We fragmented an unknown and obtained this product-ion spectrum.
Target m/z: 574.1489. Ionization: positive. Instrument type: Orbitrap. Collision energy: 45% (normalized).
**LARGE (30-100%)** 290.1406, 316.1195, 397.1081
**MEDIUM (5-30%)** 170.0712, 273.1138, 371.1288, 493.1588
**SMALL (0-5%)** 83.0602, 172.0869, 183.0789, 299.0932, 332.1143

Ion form [M+H]+; neutral M computed as 574.1489 - 1.0073 = 573.1416.
Got 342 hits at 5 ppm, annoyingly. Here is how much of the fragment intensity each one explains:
C28H24FN7O2S2 -0.1 ppm, 100%
C22H23F4N7O5S -0.2 ppm, 100%
C34H22F2N3O2P -0.3 ppm, 100%
C24H20F4N9O2P +0.4 ppm, 100%
C25H22F3N7O4S +1.8 ppm, 100%
Product-ion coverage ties C25H22F3N7O4S with C28H24FN7O2S2; formula assigned as C25H22F3N7O4S (+1.8 ppm, RDBE 17).
Interpretation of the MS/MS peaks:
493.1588 C25H20F3N6O2+, loss of H3NO2S
332.1143 C18H14N5O2+, loss of C7H9F3N2O2S
316.1195 C18H14N5O+, loss of C7H9F3N2O3S
172.0869 C10H10N3+, loss of C15H13F3N4O4S
170.0712 C10H8N3+, loss of C15H15F3N4O4S
The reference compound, CN(c1ccc(NC(=O)Nc2ccc(OC(F)(F)F)cc2)cc1)c1ccnc(Nc2cccc(S(N)(=O)=O)c2)n1, has the formula C25H22F3N7O4S.
Class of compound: Organic nitrogen compounds > Organonitrogen compounds > Amines
